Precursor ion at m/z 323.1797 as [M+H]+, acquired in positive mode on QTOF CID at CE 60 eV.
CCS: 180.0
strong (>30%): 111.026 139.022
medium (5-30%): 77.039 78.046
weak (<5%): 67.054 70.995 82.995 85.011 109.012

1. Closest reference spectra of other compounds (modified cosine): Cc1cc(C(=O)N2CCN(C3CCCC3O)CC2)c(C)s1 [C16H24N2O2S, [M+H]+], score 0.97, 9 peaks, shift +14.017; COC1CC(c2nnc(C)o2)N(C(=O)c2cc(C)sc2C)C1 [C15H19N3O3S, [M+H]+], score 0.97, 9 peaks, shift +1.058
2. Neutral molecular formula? C17H26N2O2S
3. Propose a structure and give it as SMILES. O=C(CCC)NCC1CCCN(C(=O)c2cc(C)sc2C)C1
